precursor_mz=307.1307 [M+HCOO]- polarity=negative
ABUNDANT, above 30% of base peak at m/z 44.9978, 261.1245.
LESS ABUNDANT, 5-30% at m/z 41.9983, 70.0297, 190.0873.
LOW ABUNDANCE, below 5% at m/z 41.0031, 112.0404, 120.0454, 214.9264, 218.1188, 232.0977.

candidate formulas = C7H18N8OS (+0.3 ppm), C14H18N2O3 (+2.9 ppm), C12H23O4P (-3.4 ppm), C12H20F2N2S (+3.7 ppm), C13H23ClO3 (-4.1 ppm); 6 CHNOPSFCl formulas within 5 ppm
formula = C14H18N2O3
precursor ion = C15H19N2O5-
fragments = 261.1245 C14H17N2O3-, 70.0297 C3H4NO-, 41.9983 CNO-
rdbe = 7
groups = amide, lactam, methoxy, benzene ring
smiles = c1(OC)cccc(CNC(=O)C2CCC(=O)NC2)c1
instrument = Orbitrap ID-X, MSn scans merged into one pseudo-MS2
collision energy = merged NCE 15/20/40/60
